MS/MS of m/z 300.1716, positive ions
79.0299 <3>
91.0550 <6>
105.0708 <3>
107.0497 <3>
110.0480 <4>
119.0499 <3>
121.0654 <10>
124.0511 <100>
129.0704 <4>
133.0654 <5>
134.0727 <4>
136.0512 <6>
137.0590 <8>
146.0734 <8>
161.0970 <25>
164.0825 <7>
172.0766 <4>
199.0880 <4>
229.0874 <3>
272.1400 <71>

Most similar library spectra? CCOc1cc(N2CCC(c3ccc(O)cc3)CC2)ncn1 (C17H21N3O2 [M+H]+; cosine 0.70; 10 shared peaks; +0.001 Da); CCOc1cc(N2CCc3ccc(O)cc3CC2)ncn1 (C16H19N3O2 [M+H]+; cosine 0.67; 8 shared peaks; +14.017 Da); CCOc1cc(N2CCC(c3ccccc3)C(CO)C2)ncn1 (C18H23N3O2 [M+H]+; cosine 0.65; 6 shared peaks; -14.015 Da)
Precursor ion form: [M+H]+
Top-ranked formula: C17H21N3O2
Note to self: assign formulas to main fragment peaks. 272.1400 C15H18N3O2+, 164.0825 C8H10N3O+, 161.0970 C11H13O+, 146.0734 C8H8N3+, 136.0512 C6H6N3O+, 124.0511 C5H6N3O+, 121.0654 C8H9O+, 91.0550 C7H7+
What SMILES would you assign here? CCOc1cc(N2CCC(c3ccc(OC)cc3)C2)ncn1
MS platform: Bruker timsTOF Pro 2
CE: 40 eV
CCS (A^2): 177.4
